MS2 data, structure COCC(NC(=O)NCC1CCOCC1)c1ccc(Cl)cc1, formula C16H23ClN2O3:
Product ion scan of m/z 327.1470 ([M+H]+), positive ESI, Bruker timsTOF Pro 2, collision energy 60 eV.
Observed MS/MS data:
dominant: 91.0549 101.0392 102.0469 103.0542 119.0497 134.0732 137.0159. intermediate: 77.0394 99.0813 105.0705 115.0552 139.0318.
